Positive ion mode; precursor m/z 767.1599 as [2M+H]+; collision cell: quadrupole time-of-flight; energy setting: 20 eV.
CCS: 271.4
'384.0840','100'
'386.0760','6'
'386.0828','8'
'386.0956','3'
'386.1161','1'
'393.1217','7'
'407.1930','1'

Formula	C16H18FN3O3S2
